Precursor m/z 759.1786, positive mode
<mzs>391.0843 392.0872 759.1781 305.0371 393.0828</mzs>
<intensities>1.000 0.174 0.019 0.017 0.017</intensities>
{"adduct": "[2M+Na]+", "formula": "C18H16N4O3S", "instrument": "Bruker timsTOF Pro 2", "collision_energy": "20/40/60 eV combined", "ccs": "244.7"}
